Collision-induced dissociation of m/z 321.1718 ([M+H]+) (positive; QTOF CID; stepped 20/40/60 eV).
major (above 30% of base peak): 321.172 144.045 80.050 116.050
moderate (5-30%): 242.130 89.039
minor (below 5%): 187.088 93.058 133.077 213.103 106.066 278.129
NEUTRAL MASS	320.1637
PRECURSOR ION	C19H21N4O+
FRAGMENTS	144.045 C9H6NO+; 116.050 C8H6N+; 80.050 C5H6N+
FORMULA	C19H20N4O
RDBE	12
GROUPS	amide; tertiary amine; nitrile; benzene ring; pyridine; piperazine
SMILES	Cc1cc(C#N)ccc1C(=O)N1CCN(Cc2ccncc2)CC1
